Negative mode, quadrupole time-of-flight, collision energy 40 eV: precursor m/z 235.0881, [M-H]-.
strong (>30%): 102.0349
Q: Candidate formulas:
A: C15H12N2O (+1.8 ppm), C7H16N4O3S (+4.5 ppm), C13H17O2P (-5.3 ppm), C10H12F4N2 (+7.3 ppm), C9H14F2N2O3 (-7.9 ppm); 10 CHNOPSFCl formulas within 10 ppm
Q: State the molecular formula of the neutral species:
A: C15H12N2O
Q: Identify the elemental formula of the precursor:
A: C15H11N2O-
Q: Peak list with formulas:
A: 102.0349 C7H4N-
Q: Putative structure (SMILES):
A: Cc1ccc(NC(=O)c2cccc(C#N)c2)cc1
